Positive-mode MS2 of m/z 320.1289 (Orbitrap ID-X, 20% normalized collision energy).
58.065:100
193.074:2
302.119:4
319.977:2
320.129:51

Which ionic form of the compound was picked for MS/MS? [M+H]+
Write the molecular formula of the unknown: C15H20F3NOS
Fingerprint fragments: 58.065 = dimethyliminium
Q: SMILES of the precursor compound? CN(C)CC1CSCCC1(O)c1ccc(C(F)(F)F)cc1
Any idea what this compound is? 3-((Dimethylamino)methyl)-4-(4-(trifluoromethyl)phenyl)tetrahydro-2H-thiopyran-4-ol
